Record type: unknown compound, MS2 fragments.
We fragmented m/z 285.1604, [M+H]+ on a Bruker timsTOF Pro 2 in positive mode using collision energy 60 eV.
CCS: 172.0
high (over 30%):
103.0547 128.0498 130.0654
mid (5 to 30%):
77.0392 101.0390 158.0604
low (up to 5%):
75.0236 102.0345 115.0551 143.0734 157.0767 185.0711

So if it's [M+H]+, the molecule itself is 285.1604 - 1.0073 = 284.1531 Da.
Exam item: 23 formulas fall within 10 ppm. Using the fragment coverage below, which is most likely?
C8H22FN6O2P +1.9 ppm, 71%
C17H20N2O2 +2.3 ppm, 100%
C10H17FN8O +7.7 ppm, 65%
Fragment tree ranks C17H20N2O2 first (+2.3 ppm, RDBE 9).
Here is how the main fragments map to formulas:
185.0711 C11H9N2O+, loss of C6H12O
158.0604 C10H8NO+, loss of C7H13NO
130.0654 C9H8N+, loss of C8H13NO2
128.0498 C9H6N+, loss of C8H15NO2
77.0392 C6H5+, loss of C11H16N2O2; phenyl
Fragments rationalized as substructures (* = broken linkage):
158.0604 *C(=O)c1cnc2ccccc2c1
130.0654 *c1cnc2ccccc2c1
128.0498 *c1cnc2ccccc2c1
Compound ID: 3-[3-(ethoxymethyl)pyrrolidine-1-carbonyl]quinoline; molecular formula C17H20N2O2; SMILES C1C(COCC)CCN1C(=O)c1cnc2ccccc2c1
